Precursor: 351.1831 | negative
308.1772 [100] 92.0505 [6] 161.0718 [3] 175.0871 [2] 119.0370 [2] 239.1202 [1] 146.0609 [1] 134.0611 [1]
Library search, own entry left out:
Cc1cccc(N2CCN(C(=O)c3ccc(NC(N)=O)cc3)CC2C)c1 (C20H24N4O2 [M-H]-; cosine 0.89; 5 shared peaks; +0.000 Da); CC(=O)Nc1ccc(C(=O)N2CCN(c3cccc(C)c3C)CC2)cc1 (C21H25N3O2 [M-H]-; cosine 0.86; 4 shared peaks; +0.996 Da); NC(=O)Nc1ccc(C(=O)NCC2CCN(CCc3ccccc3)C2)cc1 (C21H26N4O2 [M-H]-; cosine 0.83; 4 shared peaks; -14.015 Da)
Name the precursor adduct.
[M-H]-
What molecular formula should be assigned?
C20H24N4O2
Note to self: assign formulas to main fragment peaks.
308.1772 C19H22N3O-; 92.0505 C6H6N-
SMILES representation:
Cc1cccc(N2CCN(C(=O)c3ccc(NC(N)=O)cc3)CC2)c1C
Instrument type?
Bruker timsTOF Pro 2
Energy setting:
40 eV
Collision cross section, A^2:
200.6
